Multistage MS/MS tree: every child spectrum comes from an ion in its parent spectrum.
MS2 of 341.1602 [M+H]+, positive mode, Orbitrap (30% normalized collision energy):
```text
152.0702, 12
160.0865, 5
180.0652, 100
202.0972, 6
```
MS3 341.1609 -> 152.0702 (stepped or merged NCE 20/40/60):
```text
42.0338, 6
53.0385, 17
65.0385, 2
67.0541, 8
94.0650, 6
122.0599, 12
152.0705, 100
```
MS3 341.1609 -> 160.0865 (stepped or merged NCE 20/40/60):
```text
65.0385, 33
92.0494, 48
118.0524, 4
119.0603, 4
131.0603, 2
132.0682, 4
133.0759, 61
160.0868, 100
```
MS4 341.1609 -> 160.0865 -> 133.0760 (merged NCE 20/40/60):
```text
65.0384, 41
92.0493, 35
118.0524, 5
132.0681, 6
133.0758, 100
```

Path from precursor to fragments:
C18H21N4O3+ -(C10H11N3O)-> C8H10NO2+
C18H21N4O3+ -(C9H11NO3)-> C9H10N3+ -(CHN)-> C8H9N2+
- Elemental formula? C18H20N4O3
- SMILES: COc1cn(CC(=O)NCc2nc3ccccc3n2C)c(C)cc1=O
